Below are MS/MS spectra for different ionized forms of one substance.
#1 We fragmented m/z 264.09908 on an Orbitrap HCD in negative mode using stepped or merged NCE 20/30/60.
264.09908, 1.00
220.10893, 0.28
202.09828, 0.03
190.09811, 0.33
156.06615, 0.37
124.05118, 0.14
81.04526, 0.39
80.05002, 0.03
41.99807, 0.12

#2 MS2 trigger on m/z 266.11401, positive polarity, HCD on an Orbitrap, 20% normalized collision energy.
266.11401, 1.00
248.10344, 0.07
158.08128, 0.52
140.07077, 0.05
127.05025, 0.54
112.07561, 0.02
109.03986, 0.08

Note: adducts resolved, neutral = 265.1064 from 264.09908 as [M-H]-; 265.1067 from 266.11401 as [M+H]+.
1. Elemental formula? C12H15N3O4
2. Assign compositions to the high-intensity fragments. from the [M-H]- precursor, 220.10893 C11H14N3O2-; 190.09811 C10H12N3O-; 156.06615 C7H10NO3-; 124.05118 C5H6N3O-; 81.04526 C4H5N2-
3. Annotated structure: Cc1nc(C(=O)N2CC3COCC3(C(=O)O)C2)c[nH]1
4. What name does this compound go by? rac-(3aR,6aR)-5-(2-methyl-1H-imidazole-4-carbonyl)-hexahydro-1H-furo[3,4-c]pyrrole-3a-carboxylic acid
